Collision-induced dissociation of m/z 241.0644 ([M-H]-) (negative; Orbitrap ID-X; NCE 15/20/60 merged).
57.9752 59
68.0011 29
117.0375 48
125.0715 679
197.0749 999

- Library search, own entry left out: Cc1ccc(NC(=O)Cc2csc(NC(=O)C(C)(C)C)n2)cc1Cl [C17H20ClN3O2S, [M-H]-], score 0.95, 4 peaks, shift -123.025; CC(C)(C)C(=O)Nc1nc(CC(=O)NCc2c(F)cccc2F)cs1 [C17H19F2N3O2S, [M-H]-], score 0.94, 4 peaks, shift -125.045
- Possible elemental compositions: C11H7FN6 (+0.2 ppm), C9H16ClFO4 (-1.8 ppm), C8H16F2N2S2 (-2.6 ppm), C10H14N2O3S (-3.5 ppm); 12 CHNOPSFCl formulas within 5 ppm
- State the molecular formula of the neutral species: C10H14N2O3S
- Molecular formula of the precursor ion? C10H13N2O3S-
- Interpreted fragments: 197.0749 C9H13N2OS-
- Structural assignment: CC(C)(C)C(=O)Nc1nc(CC(=O)O)cs1
